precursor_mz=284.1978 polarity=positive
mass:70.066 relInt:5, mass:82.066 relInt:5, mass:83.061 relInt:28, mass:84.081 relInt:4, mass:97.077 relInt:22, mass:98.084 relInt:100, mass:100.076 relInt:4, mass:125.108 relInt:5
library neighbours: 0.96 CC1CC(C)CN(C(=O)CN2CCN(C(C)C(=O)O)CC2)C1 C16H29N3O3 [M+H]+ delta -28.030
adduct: [M+H]+
formula: C14H25N3O3
precursor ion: C14H26N3O3+
fragments: 125.108 C7H13N2+, 100.076 C5H10NO+, 98.084 C5H10N2+, 97.077 C5H9N2+, 84.081 C5H10N+, 83.061 C4H7N2+, 82.066 C5H8N+, 70.066 C4H8N+
smiles: CC(C(=O)O)N1CCN(CC(=O)N2CCCCC2)CC1
name: 2-{4-[2-oxo-2-(piperidin-1-yl)ethyl]piperazin-1-yl}propanoic acid
instrument: Bruker timsTOF Pro 2
collision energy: 60 eV
ccs: 170.6
